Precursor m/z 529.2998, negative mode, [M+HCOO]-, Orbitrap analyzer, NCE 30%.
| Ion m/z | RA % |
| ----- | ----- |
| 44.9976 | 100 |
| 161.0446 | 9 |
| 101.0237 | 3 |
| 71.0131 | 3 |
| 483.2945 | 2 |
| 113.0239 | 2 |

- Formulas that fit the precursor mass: C24H43F3O6 (+0.9 ppm), C18H36F4N10O (+1.3 ppm), C24H46F2O5S (-3.7 ppm), C21H44N2O10 (+4.1 ppm), C26H44O8 (-4.2 ppm); 50 CHNOPSFCl formulas within 5 ppm
- So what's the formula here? C26H44O8
- Formula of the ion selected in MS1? C27H45O10-
- What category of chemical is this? Lipids and lipid-like molecules / Prenol lipids
- Structural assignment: OC1C(CO)OC(OC2CCC3(C)C4CCC(C)(C(O)CO)C=C4CCC3C2(C)C)C(O)C1O
- Identity: Darutoside
